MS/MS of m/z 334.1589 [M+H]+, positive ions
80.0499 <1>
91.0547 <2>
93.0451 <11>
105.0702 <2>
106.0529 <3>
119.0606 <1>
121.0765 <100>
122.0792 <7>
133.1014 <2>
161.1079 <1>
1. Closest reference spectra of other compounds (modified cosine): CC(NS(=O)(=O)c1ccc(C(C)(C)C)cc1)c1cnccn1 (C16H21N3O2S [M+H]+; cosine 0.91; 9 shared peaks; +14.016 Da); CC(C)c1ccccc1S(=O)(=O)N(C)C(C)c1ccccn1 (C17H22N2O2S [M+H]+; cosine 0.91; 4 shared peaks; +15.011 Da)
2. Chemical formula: C17H23N3O2S
3. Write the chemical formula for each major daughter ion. 121.0765 C7H9N2+, 106.0529 C6H6N2+, 93.0451 C5H5N2+
4. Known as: 4-(butan-2-yl)-N-[(1R)-1-(3-methylpyrazin-2-yl)ethyl]benzene-1-sulfonamide
5. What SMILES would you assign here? CCC(C)c1ccc(S(=O)(=O)NC(C)c2nccnc2C)cc1
6. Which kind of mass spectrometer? Bruker timsTOF Pro 2
7. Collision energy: 40 eV
8. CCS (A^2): 183.4
